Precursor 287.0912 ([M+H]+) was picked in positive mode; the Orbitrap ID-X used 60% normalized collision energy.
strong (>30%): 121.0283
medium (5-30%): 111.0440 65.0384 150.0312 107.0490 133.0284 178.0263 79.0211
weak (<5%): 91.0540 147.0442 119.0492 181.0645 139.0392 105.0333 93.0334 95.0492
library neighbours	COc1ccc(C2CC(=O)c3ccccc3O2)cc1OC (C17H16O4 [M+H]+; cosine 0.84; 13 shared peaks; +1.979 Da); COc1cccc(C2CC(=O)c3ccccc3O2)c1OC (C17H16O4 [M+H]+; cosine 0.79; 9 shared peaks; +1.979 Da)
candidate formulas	C14H16F2O2S (+0.1 ppm), C16H14O5 (-0.7 ppm), C12H10F4N4 (-0.8 ppm), C9H14N6O3S (-3.1 ppm); 23 CHNOPSFCl formulas within 5 ppm
formula	C16H14O5
name	Licochalcone B
smiles	COc1c(C=CC(=O)c2ccc(O)cc2)ccc(O)c1O
main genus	Glycyrrhiza
